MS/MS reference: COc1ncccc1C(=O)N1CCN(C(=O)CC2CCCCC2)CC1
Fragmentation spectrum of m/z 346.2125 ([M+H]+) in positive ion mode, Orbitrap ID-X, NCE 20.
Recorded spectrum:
97.101=6 [C7H13+], 125.096=3 [C8H13O+], 136.039=76 [C7H6NO2+], 222.124=100 [C11H16N3O2+], 346.212=8 [C19H28N3O3+].
